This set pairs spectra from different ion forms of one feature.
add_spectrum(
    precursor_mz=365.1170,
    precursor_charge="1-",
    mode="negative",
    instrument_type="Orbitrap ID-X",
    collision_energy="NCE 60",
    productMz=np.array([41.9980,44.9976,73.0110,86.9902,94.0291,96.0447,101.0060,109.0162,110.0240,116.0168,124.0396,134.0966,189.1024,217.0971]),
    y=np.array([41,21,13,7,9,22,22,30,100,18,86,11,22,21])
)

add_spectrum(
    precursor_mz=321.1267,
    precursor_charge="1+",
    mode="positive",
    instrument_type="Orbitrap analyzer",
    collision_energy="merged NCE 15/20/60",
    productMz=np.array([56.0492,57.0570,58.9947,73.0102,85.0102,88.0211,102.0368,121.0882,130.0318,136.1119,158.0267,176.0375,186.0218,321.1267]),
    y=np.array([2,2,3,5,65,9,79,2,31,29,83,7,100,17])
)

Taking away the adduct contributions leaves 320.1188 from 365.1170 as [M+HCOO]-, 320.1194 from 321.1267 as [M+H]+.
Formula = C16H20N2O3S
Fragments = from the [M+H]+ precursor, 186.0218 C7H8NO3S+, 158.0267 C6H8NO2S+, 130.0318 C5H8NOS+, 102.0368 C4H8NS+, 85.0102 C4H5S+
Smiles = Cc1cc(C)c(NC(=O)CN2C(=O)CSC(C)C2=O)c(C)c1
